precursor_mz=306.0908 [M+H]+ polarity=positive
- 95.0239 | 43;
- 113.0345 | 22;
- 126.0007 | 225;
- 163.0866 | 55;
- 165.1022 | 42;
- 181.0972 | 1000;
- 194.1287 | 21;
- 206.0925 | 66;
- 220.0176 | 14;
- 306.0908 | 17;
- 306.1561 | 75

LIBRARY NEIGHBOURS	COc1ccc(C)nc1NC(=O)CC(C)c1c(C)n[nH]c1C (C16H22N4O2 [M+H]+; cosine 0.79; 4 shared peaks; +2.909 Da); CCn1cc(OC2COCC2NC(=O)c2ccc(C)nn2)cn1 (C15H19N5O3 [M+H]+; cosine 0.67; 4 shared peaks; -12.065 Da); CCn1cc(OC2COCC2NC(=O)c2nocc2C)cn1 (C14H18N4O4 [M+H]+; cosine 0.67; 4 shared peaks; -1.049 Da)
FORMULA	C14H15N3O3S
SMILES	O=C(O)c1csc(NC(=O)c2ccn(C3CCCC3)n2)c1
INSTRUMENT	Orbitrap ID-X
COLLISION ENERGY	NCE 20%
